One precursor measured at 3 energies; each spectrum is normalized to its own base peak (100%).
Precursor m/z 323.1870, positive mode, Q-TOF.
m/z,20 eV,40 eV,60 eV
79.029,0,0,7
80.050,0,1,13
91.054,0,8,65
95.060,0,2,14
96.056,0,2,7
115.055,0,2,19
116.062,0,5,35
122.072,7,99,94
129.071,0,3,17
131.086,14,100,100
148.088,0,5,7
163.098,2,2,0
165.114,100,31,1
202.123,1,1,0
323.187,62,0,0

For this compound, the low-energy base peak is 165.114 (C8H13N4+) and the high-energy base peak is 131.086 (C10H11+).
Precursor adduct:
[M+H]+
Which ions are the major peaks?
165.114 C8H13N4+; 131.086 C10H11+; 129.071 C10H9+; 122.072 C6H8N3+; 116.062 C9H8+; 115.055 C9H7+; 95.060 C5H7N2+; 91.054 C7H7+
Q: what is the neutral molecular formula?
C19H22N4O
Compound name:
2-(2,3-dihydro-1H-inden-5-yl)-1-[4-(pyrimidin-2-yl)piperazin-1-yl]ethan-1-one
Structure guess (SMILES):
O=C(Cc1ccc2c(c1)CCC2)N1CCN(c2ncccn2)CC1
